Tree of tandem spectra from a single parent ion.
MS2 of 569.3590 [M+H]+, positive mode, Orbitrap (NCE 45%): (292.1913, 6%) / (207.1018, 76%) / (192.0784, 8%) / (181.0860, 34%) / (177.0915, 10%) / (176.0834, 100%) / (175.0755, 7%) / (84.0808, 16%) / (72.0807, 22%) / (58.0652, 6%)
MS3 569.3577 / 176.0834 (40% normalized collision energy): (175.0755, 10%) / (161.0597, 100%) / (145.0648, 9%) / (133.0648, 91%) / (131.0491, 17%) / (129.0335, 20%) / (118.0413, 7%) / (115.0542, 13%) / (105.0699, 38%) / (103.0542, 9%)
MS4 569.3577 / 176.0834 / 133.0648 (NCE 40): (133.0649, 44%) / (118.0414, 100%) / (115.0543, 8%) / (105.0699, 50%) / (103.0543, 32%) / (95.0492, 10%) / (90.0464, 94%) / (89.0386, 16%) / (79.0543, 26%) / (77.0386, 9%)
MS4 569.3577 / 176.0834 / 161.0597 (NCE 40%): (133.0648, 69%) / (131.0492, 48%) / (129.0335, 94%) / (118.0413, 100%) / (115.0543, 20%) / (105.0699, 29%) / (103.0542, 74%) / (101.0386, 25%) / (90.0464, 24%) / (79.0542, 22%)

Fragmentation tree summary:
C33H49N2O6+, minus C22H37N2O4 gives C11H12O2+, minus C2H3O gives C9H9O+
C33H49N2O6+, minus C22H37N2O4 gives C11H12O2+, minus CH3 gives C10H9O2+
Formula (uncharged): C33H48N2O6
Structure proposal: COc1cc(C=CCCCN2CCCN(CCCC=Cc3cc(OC)c(OC)c(OC)c3)CC2)cc(OC)c1OC
